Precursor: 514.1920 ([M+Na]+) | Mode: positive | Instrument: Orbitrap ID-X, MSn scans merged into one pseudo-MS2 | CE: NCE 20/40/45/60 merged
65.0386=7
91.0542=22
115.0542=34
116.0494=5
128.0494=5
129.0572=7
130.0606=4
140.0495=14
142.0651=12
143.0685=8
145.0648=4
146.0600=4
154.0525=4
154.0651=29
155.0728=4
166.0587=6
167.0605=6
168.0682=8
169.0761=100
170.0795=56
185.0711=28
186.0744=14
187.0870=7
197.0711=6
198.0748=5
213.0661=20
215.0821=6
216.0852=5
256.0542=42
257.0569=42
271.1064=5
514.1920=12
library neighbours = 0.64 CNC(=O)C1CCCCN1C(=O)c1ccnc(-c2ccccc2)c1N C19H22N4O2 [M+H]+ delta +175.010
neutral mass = 491.2016
candidate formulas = C20H34FN5O4S2 (-1.7 ppm), C18H34ClN9OS2 (+2.3 ppm), C22H29N5O8 (+2.4 ppm), C23H27F6N3O2 (+4.1 ppm); 126 CHNOPSFCl formulas within 5 ppm
formula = C22H29N5O8
diagnostic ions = 91.0542 = benzyl/tropylium
smiles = C(=O)(C=CC(=O)N(CC(N)=O)NC(=O)C(C)NC(=O)C(C)NC(=O)OCc1ccccc1)OCC
